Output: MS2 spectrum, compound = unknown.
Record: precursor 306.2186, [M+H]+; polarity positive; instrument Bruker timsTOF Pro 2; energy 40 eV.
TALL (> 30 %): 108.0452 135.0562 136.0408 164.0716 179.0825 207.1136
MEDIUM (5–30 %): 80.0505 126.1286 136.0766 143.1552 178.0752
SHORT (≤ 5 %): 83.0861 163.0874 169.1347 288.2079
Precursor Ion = C17H28N3O2+
Formula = C17H27N3O2
Rdbe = 6
Smiles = C1CCN(CCNC(=O)Cc2cccc(OCC)n2)C1(C)C
Name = N-[2-(2,2-dimethylpyrrolidin-1-yl)ethyl]-2-(6-ethoxypyridin-2-yl)acetamide
